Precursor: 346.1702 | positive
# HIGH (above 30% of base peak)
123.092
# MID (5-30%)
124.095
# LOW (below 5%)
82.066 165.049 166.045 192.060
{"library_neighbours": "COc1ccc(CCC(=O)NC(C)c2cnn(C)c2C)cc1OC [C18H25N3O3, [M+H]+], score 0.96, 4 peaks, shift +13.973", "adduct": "[M+H]+", "formula": "C17H23N5OS", "precursor_ion": "C17H24N5OS+", "groups": "methoxy, thiophene, pyrazole, pyrimidine", "smiles": "COCCN(Cc1c(C)nn(C)c1C)c1ncnc2scc(C)c12", "instrument": "Bruker timsTOF Pro 2", "collision_energy": "60 eV", "ccs": "182.3"}
